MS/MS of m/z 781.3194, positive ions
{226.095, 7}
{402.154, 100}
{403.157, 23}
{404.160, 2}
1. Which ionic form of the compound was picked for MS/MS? [2M+Na]+
2. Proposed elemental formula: C20H21N5O3
3. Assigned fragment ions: 402.154 C20H21N5NaO3+, 226.095 C11H13N3NaO+
4. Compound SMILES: COc1ccccc1-c1nnc(CNc2ccccc2CN2CCNC2=O)o1
5. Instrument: Bruker timsTOF Pro 2
6. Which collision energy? 20/40/60 eV combined
7. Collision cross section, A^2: 270.2
